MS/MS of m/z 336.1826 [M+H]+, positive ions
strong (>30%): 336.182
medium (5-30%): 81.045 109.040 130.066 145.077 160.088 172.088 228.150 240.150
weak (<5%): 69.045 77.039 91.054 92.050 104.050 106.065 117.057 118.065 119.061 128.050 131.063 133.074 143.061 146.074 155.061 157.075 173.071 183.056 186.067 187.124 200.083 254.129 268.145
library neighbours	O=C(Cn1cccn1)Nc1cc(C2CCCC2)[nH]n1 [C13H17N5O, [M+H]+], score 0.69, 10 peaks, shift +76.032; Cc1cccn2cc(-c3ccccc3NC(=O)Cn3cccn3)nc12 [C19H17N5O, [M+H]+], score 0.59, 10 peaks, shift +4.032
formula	C19H21N5O
diagnostic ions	77.039 = phenyl
rdbe	12
smiles	C1CCCC1c1cc(NC(=O)Cn2ccnc2)n(-c2ccccc2)n1
instrument	Bruker timsTOF Pro 2
collision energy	stepped 20/40/60 eV
ccs	188.7
